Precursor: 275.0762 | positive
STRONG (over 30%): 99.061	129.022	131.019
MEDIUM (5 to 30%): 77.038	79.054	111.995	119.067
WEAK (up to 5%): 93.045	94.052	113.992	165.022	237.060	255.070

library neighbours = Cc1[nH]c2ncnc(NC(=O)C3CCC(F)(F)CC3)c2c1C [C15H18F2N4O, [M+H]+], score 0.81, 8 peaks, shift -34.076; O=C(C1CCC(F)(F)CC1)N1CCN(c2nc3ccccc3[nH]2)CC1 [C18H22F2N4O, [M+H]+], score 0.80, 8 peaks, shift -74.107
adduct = [M+H]+
formula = C12H13ClF2N2O
fragments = 129.022 C5H6ClN2+; 119.067 C6H9F2+; 111.995 C5H3ClN+; 99.061 C6H8F+; 93.045 C5H5N2+; 79.054 C6H7+; 77.038 C6H5+
groups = amide; pyridine; aryl chloride
smiles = O=C(Nc1ncccc1Cl)C1CCC(F)(F)CC1
instrument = Bruker timsTOF Pro 2
collision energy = 40 eV
ccs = 158.5
